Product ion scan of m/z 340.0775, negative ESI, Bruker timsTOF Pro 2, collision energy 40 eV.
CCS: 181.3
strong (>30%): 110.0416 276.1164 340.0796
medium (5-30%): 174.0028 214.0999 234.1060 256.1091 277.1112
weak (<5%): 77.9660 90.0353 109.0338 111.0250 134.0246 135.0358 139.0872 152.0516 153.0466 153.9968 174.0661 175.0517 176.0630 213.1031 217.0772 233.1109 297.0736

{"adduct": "[M-H]-", "neutral_mass": "341.0846", "precursor_ion": "C14H15FN3O4S-", "fragments": "174.0028 C6H5FNO2S-; 139.0872 C7H11N2O-; 110.0416 C6H5FN-", "formula": "C14H16FN3O4S", "rdbe": "8", "groups": "amide; lactam; sulfonamide; benzene ring; pyrrolidine; aryl fluoride", "smiles": "NS(=O)(=O)c1ccc(C(=O)N2C3CCC2CC(=O)NC3)c(F)c1", "name": "3-fluoro-4-{4-oxo-3,9-diazabicyclo[4.2.1]nonane-9-carbonyl}benzene-1-sulfonamide"}
